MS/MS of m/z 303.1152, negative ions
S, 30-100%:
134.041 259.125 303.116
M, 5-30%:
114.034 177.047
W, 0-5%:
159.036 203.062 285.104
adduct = [M-H]-
candidate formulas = C16H17FN2O3 (+0.5 ppm), C12H16N8S (+2.0 ppm), C9H22FN2O6P (+8.3 ppm); 45 CHNOPSFCl formulas within 10 ppm
formula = C16H17FN2O3
neutral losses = CO2 (carbon dioxide) to 259.125
groups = carboxylic acid; amide; benzene ring; indole; piperidine; aryl fluoride
name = 1-(5-fluoro-1H-indole-2-carbonyl)-6-methylpiperidine-3-carboxylic acid
smiles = CC1CCC(C(=O)O)CN1C(=O)c1cc2cc(F)ccc2[nH]1
instrument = Bruker timsTOF Pro 2
collision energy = stepped 20/40/60 eV
ccs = 244.5
